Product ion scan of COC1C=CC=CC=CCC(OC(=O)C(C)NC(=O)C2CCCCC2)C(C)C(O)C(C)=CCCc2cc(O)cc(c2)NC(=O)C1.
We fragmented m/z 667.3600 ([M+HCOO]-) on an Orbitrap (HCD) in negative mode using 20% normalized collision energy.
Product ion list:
m/z 180.1030 -> 4 (C10H14NO2-) | 198.1131 -> 100 (C10H16NO3-) | 350.1743 -> 4 | 382.2008 -> 5 | 408.2198 -> 3 (C25H30NO4-) | 440.2439 -> 14 (C26H34NO5-).
